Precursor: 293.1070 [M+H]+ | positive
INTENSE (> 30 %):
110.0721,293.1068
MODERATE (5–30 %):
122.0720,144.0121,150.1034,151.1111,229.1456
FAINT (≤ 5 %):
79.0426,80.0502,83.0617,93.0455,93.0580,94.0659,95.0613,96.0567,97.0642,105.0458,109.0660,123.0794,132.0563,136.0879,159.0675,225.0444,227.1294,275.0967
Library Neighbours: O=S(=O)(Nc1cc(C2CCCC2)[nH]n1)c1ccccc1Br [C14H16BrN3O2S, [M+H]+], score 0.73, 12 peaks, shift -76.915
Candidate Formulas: C14H22Cl2O2 (+0.1 ppm), C21H12N2 (-1.1 ppm), C13H16N4O2S (+1.1 ppm), C12H18ClFN2O3 (+2.5 ppm), C15H17ClN2O2 (+6.4 ppm); 40 CHNOPSFCl formulas within 10 ppm
Formula: C13H16N4O2S
Fragments: 150.1034 C8H12N3+, 144.0121 C5H6NO2S+, 122.0720 C6H8N3+, 110.0721 C5H8N3+, 80.0502 C5H6N+
Smiles: O=S(=O)(Nc1cc(C2CCCC2)[nH]n1)c1cccnc1
Instrument: Bruker timsTOF Pro 2
Collision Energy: 20/40/60 eV combined
Ccs: 171.6
